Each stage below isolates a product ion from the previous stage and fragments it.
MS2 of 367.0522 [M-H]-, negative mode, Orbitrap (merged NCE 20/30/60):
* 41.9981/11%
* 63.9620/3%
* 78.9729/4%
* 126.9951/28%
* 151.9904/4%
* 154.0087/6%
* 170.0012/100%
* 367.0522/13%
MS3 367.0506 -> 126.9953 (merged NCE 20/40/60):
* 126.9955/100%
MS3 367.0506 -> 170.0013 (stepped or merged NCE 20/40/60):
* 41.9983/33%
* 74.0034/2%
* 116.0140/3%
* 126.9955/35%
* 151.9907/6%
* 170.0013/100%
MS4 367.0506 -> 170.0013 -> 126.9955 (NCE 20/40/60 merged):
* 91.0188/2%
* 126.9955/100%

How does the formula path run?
C16H16ClN2O4S- -(C10H12N2O3S)-> C6H4ClO-
C16H16ClN2O4S- -(C9H11NO2S)-> C7H5ClNO2- -(CHNO)-> C6H4ClO-
Which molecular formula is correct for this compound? C16H17ClN2O4S. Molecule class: Benzene and substituted derivatives / Benzenesulfonamides. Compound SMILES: COc1ccc(Cl)cc1C(=O)NCCc1ccc(S(N)(=O)=O)cc1.
